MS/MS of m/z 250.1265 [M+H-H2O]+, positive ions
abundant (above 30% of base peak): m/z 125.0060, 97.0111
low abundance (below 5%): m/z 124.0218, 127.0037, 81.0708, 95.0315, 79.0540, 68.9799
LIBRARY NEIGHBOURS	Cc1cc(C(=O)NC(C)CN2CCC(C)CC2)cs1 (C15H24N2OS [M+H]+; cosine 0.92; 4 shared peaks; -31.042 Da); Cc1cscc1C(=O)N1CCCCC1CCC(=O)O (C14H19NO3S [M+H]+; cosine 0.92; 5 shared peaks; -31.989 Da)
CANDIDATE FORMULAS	C12H15F2N5 (+0.9 ppm), C14H21NO2S (+1.8 ppm), C11H19F2NO4 (+5.9 ppm); 10 CHNOPSFCl formulas within 10 ppm
FORMULA	C14H21NO2S
SMILES	Cc1ccc(C(=O)NC2CC(C)(C)OC2(C)C)s1
INSTRUMENT	Bruker timsTOF Pro 2
COLLISION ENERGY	60 eV
CCS	157.6
